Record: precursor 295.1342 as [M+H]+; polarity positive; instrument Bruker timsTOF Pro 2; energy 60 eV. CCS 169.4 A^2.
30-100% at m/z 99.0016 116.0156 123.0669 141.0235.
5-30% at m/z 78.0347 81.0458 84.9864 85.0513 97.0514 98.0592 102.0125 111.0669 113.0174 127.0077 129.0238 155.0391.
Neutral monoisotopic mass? 294.1263. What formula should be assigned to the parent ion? C12H19N6OS+. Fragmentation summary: 141.0235 C4H5N4S+, 123.0669 C5H7N4+, 99.0016 C3H3N2S+. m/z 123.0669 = C5H7N4+. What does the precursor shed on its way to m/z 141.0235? C8H14N2O. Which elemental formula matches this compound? C12H18N6OS. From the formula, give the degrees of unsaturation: 7. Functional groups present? aniline nitrogen; thioether. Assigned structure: CCCCc1nc(CSc2nnc(N)n2C2CC2)no1.
